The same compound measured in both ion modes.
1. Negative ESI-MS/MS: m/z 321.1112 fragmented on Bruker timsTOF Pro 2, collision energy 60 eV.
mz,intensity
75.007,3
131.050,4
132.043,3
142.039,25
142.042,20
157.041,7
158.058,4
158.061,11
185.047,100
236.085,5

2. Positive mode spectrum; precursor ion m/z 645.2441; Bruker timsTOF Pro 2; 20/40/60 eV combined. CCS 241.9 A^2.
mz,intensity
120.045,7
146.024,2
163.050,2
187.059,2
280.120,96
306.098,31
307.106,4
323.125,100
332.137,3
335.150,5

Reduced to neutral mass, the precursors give 322.1185 from 321.1112 as [M-H]-, 322.1184 from 645.2441 as [2M+H]+.
Formula: C16H14N6O2
Fragments: from the [2M+H]+ precursor, 323.125 C16H15N6O2+, 306.098 C16H12N5O2+, 280.120 C15H14N5O+, 120.045 C7H6NO+
Smiles: c1ccc(NC(=O)c2cccc(NC(N)=O)c2)cc1-c1nnc[nH]1
